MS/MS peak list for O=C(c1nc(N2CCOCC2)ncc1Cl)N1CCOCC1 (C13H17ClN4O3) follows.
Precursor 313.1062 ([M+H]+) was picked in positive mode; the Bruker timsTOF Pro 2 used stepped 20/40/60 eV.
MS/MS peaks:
**S (30-100%)** 313.1065 / 198.0435 / 127.0061
**M (5-30%)** 99.9951 / 154.0173 / 119.0479 / 128.0032 / 100.9905 / 118.0404
